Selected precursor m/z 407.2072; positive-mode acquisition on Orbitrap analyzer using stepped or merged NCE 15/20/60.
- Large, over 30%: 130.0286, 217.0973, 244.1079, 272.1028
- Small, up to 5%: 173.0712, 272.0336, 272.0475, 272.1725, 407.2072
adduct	[M+H]+
neutral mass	406.2005
precursor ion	C23H27N4O3+
fragments	272.1028 C14H14N3O3+; 244.1079 C13H14N3O2+; 130.0286 C8H4NO+
formula	C23H26N4O3
name	N-(2-ETHYL-6-METHYLPHENYL)-2-[4-(MORPHOLIN-4-YL)-1-OXO-1,2-DIHYDROPHTHALAZIN-2-YL]ACETAMIDE
smiles	c1(=O)c2ccccc2c(N2CCOCC2)nn1CC(=O)Nc1c(C)cccc1CC
